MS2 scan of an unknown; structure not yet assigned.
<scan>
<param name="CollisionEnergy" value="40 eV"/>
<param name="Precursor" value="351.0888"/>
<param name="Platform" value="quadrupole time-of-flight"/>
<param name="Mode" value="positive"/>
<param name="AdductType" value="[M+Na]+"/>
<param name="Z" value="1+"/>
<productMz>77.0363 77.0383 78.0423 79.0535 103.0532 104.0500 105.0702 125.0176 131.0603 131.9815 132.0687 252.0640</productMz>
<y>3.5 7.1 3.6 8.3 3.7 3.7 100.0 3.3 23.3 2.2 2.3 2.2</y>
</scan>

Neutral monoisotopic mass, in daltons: 328.0994. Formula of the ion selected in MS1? C16H16N4NaO2S+. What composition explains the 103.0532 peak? C8H7+. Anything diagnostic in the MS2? 77.0383 = phenyl. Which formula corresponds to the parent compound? C16H16N4O2S. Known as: 5-{[(4-methylphenyl)methanesulfonyl]methyl}-1-phenyl-1H-1,2,3,4-tetrazole. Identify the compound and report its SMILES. Cc1ccc(CS(=O)(=O)Cc2nnnn2-c2ccccc2)cc1.
